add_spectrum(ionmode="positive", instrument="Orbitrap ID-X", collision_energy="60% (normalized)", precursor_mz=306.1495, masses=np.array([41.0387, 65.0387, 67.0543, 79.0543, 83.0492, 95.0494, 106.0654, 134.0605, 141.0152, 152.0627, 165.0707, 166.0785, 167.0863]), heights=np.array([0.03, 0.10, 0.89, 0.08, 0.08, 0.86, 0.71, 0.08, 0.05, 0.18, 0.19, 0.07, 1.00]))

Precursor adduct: [M+H]+
What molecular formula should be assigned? C20H19NO2
Ion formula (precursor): C20H20NO2+
Elucidated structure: O=C(NCCc1ccoc1)C(c1ccccc1)c1ccccc1
